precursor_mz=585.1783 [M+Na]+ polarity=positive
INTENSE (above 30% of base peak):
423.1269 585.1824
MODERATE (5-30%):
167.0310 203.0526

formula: C24H34O15
fragments: 423.1269 C18H24NaO10+; 203.0526 C6H12NaO6+; 167.0310 C6H8NaO4+
neutral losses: C6H10O5 (an anhydrohexose) to 423.1269
groups: ester, alcohol, methoxy, glycoside, benzene ring
name: Glomeratose A
smiles: COc1cc(C=CC(=O)OC2C(O)C(CO)OC2(CO)OC2OC(CO)C(O)C(O)C2O)cc(OC)c1OC
reported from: Polygala sibirica, Polygala glomerata, Asemeia floribunda
instrument: Orbitrap ID-X
collision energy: NCE 20/45/60 merged
